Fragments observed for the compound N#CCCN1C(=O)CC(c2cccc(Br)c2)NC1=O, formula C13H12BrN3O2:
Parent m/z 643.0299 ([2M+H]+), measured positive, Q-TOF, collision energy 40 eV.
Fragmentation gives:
above 30% of base peak: 208.959 [C9H6BrO+] 182.981 [C8H8Br+] 268.993 [C10H10BrN2O2+]. 5-30%: 279.013 [C12H12BrN2O+] 237.005.
Collision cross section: 213.2
